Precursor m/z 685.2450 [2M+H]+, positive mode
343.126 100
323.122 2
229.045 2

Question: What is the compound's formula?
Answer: C16H17F3N2O3
Question: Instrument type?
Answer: Bruker timsTOF Pro 2
Question: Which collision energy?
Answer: 20 eV
Question: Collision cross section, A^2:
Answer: 247.6
